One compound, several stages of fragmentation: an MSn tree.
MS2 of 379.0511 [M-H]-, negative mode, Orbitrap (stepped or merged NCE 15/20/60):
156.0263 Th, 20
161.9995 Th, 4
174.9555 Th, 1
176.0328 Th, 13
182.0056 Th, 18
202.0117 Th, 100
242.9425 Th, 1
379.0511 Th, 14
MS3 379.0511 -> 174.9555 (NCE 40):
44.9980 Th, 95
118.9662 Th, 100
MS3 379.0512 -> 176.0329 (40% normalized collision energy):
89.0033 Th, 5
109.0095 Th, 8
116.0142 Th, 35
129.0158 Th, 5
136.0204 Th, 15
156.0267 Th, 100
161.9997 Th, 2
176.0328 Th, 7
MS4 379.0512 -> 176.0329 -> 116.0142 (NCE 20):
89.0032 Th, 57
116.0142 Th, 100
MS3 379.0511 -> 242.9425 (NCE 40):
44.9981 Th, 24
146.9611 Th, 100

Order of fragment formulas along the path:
C15H9F6N2O3- -(C8H4F3NO2)-> C7H5F3NO- -(F3H3)-> C7H2NO-
Formula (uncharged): C15H10F6N2O3
Can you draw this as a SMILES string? O=C(Nc1cc(C(F)(F)F)ccc1O)Nc1cc(C(F)(F)F)ccc1O
